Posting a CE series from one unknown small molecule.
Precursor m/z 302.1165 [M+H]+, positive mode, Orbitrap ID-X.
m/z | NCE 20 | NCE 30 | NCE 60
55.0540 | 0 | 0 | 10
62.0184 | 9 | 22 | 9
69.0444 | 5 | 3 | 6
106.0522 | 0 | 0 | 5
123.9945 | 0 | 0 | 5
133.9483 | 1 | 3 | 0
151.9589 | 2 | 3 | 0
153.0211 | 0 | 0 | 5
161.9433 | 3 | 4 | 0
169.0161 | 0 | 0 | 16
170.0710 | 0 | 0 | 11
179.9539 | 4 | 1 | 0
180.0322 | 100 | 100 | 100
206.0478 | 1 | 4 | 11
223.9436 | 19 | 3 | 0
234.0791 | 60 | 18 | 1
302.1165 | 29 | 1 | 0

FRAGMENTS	234.0791 C12H13ClN3+, 206.0478 C10H9ClN3+, 180.0322 C8H7ClN3+, 170.0710 C10H8N3+
FORMULA	C15H16ClN5
SMILES	Cc1nc(N2CCC(n3ccnc3)CC2)c(Cl)cc1C#N
